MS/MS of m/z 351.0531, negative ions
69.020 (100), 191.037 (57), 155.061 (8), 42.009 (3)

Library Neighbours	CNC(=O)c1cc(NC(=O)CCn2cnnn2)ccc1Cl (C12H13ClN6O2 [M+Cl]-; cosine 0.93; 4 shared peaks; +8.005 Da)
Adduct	[M+Cl]-
Formula	C14H13ClN6O
Rdbe	11
Smiles	O=C(CCn1cnnn1)Nc1cc(-n2cccc2)ccc1Cl
Instrument	Orbitrap ID-X
Collision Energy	NCE 60%
